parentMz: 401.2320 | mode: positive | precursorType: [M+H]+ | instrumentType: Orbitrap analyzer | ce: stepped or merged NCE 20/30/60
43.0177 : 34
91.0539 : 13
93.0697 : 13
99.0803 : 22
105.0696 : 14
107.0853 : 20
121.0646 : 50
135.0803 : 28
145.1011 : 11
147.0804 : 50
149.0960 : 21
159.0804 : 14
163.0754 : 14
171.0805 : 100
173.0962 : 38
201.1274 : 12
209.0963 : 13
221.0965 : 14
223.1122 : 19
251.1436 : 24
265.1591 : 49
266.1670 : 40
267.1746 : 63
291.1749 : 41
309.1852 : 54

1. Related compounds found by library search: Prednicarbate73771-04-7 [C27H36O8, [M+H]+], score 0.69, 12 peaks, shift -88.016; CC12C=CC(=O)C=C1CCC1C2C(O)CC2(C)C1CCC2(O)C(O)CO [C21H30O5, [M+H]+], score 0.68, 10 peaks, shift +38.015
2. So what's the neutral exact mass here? 400.2250
3. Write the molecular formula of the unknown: C24H32O5
4. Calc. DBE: 9
